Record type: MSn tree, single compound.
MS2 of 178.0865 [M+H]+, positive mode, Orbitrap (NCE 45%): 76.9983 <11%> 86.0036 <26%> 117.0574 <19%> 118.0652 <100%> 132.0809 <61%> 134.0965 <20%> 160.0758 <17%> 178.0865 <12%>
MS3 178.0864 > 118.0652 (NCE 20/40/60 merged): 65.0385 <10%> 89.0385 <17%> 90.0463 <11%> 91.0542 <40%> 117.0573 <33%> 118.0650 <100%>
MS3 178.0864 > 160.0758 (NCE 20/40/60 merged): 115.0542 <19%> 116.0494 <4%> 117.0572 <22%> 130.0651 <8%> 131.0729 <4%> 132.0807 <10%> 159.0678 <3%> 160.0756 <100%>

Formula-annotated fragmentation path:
C10H12NO2+ -(C2H4O2)-> C8H8N+
C10H12NO2+ -(H2O)-> C10H10NO+
Formula	C10H11NO2
Smiles	Cc1ccncc1C1CC1C(=O)O
